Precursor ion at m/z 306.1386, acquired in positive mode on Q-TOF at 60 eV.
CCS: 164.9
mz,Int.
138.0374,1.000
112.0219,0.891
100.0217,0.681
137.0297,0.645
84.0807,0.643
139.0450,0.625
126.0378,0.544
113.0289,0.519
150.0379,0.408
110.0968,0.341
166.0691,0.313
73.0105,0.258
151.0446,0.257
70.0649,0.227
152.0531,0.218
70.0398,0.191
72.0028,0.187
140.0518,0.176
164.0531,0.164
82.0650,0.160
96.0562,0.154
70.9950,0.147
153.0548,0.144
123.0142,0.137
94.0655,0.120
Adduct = [M+H]+
Formula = C14H19N5OS
Fragments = 138.0374 C7H8NS+; 137.0297 C7H7NS+; 112.0219 C5H6NS+; 100.0217 C4H6NS+; 84.0807 C5H10N+
Groups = amide; piperidine; thiazole
Smiles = Cc1csc(C2CCCCN2C(=O)C(C)n2cncn2)n1
